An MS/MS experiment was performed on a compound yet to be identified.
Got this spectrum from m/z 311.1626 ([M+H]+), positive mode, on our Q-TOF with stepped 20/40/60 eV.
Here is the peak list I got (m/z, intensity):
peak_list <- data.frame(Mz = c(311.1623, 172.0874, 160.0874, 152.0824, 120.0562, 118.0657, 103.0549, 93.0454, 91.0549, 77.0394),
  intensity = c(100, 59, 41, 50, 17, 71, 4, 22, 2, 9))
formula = C16H18N6O
smiles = COCc1nccc(NCc2nnc(-c3ccccc3)n2C)n1
